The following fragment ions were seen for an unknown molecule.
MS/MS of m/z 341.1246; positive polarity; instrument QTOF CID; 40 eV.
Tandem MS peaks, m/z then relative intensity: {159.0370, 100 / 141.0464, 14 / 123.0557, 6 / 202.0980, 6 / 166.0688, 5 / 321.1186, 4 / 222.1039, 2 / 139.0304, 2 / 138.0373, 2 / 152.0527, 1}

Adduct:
[M+H]+
What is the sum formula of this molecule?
C15H18F2N4OS
Best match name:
1-[5-(difluoromethyl)-1-methyl-1H-pyrazole-4-carbonyl]-4-(5-methyl-1,3-thiazol-2-yl)piperidine
Inferred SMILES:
Cc1cnc(C2CCN(C(=O)c3cnn(C)c3C(F)F)CC2)s1
